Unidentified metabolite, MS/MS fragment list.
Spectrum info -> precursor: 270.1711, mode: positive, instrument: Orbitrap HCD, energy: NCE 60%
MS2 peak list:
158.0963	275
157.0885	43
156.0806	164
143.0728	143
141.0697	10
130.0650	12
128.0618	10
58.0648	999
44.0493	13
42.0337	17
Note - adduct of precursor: [M+H]+. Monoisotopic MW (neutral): 269.1640. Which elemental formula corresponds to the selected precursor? C15H20N5+. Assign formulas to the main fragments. 158.0963 C11H12N+, 157.0885 C11H11N+, 156.0806 C11H10N+, 143.0728 C10H9N+, 58.0648 C3H8N+. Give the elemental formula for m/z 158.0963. C11H12N+. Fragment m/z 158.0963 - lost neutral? C4H8N4. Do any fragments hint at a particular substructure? 58.0648 = dimethyliminium. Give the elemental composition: C15H19N5. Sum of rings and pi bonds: 9. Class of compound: Indoles and derivatives / Tryptamines and derivatives. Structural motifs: tertiary amine; benzene ring; indole. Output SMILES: CN(C)CCc1c[nH]c2ccc(Cn3cncn3)cc12. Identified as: rizatriptan.
